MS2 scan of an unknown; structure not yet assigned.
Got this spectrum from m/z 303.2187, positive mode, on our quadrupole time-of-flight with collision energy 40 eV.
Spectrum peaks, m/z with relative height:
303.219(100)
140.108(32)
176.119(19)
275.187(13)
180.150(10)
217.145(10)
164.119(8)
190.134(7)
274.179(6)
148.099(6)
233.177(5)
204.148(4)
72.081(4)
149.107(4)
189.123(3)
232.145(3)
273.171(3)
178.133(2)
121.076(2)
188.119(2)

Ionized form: [M+H]+
So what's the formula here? C17H26N4O
Structural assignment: CCC1C(=O)N(CC)CCN1c1ccnc(C2CCCC2)n1
